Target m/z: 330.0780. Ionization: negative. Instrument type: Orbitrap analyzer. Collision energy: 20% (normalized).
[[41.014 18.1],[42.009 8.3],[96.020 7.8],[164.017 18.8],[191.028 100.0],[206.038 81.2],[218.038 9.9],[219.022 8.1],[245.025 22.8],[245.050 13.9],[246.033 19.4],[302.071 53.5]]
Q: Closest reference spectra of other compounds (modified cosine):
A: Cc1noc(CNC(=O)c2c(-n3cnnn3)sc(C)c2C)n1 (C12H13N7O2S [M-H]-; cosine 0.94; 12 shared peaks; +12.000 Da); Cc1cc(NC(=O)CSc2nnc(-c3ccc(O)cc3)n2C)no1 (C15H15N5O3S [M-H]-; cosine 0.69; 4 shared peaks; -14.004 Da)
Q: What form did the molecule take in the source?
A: [M-H]-
Q: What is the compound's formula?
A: C13H13N7O2S
Q: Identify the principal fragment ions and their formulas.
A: 246.033 C11H8N3O2S-; 206.038 C9H8N3OS-; 41.014 CHN2-
Q: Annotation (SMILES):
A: Cc1noc(CNC(=O)c2c(-n3cnnn3)sc3c2CCC3)n1
